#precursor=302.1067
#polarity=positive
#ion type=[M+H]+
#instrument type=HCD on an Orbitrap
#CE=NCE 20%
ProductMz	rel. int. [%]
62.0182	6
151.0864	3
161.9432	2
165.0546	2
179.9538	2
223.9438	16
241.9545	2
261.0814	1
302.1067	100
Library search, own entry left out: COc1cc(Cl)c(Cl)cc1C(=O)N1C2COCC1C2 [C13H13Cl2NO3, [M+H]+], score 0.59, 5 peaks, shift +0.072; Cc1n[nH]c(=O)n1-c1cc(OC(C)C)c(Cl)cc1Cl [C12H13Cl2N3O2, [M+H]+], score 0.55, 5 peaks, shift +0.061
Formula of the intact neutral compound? C14H15N5OS
